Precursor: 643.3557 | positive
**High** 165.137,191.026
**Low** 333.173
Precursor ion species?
[2M+Na]+
Elemental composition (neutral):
C15H26N4OS
Formula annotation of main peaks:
191.026 C7H8N2NaOS+
Name:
1-[(4,5-dimethyl-1,3-thiazol-2-yl)methyl]-3-{[1-(dimethylamino)cyclobutyl]methyl}-3-methylurea
Can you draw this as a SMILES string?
Cc1nc(CNC(=O)N(C)CC2(N(C)C)CCC2)sc1C
Which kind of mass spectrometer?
Bruker timsTOF Pro 2
Collision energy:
60 eV
Collision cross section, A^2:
257.0
